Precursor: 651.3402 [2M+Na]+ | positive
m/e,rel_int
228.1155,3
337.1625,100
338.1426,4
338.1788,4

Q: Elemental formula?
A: C17H22N4O2
Q: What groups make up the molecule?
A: amide, aniline nitrogen, benzene ring
Q: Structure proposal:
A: CC(C)(C)NC(=O)c1ccc(NCc2nnc(C3CC3)o2)cc1
Q: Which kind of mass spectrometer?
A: Bruker timsTOF Pro 2
Q: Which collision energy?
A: 40 eV
Q: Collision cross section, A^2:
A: 254.3
